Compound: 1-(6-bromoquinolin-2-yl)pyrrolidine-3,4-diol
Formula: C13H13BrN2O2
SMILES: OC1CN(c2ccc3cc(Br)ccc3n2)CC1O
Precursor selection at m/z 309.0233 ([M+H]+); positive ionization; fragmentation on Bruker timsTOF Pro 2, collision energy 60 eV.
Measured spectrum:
abundant, over 30%:
127.042; 167.074; 194.084; 205.960; 207.973
less abundant, 5 to 30%:
168.070; 193.076; 194.967; 221.980; 234.987; 246.987; 273.003
